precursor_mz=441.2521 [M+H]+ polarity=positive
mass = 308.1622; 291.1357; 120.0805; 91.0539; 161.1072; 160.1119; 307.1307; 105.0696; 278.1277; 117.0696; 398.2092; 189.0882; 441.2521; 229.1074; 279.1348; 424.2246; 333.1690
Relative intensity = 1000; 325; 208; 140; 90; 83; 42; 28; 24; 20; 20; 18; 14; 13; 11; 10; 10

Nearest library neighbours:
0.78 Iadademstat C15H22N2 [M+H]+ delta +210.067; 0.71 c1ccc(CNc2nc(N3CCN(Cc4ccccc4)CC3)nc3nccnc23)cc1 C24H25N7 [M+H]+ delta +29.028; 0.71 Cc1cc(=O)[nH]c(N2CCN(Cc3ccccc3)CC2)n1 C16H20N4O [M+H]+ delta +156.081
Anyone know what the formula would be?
C25H28N8
Substructure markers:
91.0539 = benzyl/tropylium
What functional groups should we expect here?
primary amine; tertiary amine; benzene ring; piperazine; pyrimidine
Putative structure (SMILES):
N1(c2ncnc3c(NCc4cccc(CN)c4)ncnc23)CCN(Cc2ccccc2)CC1
Which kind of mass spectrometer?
Orbitrap ID-X
Energy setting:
NCE 30
